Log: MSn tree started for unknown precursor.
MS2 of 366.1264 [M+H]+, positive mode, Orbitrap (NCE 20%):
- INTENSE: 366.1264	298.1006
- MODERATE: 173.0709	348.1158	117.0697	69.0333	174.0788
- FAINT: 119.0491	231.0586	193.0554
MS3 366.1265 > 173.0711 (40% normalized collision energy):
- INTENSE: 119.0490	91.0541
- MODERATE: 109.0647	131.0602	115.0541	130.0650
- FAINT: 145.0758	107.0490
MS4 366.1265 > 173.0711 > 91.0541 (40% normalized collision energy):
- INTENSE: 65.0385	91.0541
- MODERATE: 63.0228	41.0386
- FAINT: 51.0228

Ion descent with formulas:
C20H20N3O2S+ -(C10H11NOS)-> C10H9N2O+ -(C3H2N2O)-> C7H7+
- Determine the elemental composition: C20H19N3O2S
- Which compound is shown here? N-[4-({[5-(2-METHYLPHENYL)-1,3,4-OXADIAZOL-2-YL]METHYL}SULFANYL)PHENYL]CYCLOPROPANECARBOXAMIDE
- Write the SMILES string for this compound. Cc1ccccc1-c1nnc(CSc2ccc(NC(=O)C3CC3)cc2)o1
